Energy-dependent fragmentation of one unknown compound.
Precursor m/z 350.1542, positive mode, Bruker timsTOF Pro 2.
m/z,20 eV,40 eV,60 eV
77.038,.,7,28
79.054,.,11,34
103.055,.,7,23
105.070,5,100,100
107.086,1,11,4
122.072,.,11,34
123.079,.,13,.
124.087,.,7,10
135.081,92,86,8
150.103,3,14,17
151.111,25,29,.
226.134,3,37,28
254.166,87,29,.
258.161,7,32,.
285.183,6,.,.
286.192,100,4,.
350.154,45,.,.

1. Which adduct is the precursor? [M+H]+
2. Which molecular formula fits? C17H23N3O3S
3. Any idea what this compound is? 3-cyclobutyl-5-{[(2-methoxy-5-methylphenyl)methanesulfonyl]methyl}-4-methyl-4H-1,2,4-triazole
4. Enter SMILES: COc1ccc(C)cc1CS(=O)(=O)Cc1nnc(C2CCC2)n1C
